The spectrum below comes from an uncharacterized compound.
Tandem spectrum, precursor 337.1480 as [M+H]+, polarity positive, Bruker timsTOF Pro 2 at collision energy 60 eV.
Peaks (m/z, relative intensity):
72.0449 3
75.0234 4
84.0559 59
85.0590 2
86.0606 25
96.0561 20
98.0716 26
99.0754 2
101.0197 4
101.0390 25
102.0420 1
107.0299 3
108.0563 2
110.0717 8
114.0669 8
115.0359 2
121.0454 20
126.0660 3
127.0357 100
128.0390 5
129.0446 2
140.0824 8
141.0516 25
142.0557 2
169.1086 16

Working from [M+H]+: M = 337.1480 - 1.0073 = 336.1407 Da.
Accurate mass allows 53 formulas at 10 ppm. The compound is C16H18F2N4O2 (+2.8 ppm, 9 rings plus double bonds).
Consistent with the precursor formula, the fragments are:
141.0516 C8H7F2+, loss of C8H12N4O2
127.0357 C7H5F2+, loss of C9H14N4O2
101.0390 C8H5+, loss of C8H14F2N4O2
98.0716 C4H8N3+, loss of C12H11F2NO2
84.0559 C3H6N3+, loss of C13H13F2NO2
Hence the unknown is Cn1cnnc1C1CN(C(=O)CCc2ccc(F)cc2F)CCO1, corresponding to C16H18F2N4O2.
